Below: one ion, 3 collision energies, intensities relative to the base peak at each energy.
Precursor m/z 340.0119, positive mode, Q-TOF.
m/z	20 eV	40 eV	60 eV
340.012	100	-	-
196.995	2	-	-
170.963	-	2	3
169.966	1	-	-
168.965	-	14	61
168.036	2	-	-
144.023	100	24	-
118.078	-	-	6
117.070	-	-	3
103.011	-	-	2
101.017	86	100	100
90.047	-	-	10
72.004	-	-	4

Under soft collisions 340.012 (C13H15BrN3OS+) leads; under hard collisions 101.017 (C3H5N2S+) leads.
Which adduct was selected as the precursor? [M+H]+
Molecular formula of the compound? C13H14BrN3OS
Assigned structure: C(=O)(NC(C)(C)c1ccccc1Br)c1snnc1C
